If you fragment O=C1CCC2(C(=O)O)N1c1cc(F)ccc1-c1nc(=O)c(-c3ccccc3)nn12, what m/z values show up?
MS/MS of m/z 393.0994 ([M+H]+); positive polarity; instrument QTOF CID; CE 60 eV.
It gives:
<moz>77.039 104.050 119.061 147.038 148.056 160.043 173.051 175.067</moz>
<int>59 22 54 32 51 35 43 100</int>
Ion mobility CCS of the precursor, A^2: 186.3
